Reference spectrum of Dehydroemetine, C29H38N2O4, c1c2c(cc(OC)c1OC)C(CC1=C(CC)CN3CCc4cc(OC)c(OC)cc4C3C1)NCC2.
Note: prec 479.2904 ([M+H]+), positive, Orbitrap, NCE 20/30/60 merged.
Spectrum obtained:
30-100% at m/z 192.1020.
5-30% at m/z 176.0708; 177.0786.
0-5% at m/z 148.0756; 165.0910; 206.1179; 272.1652; 288.1965; 479.2905.
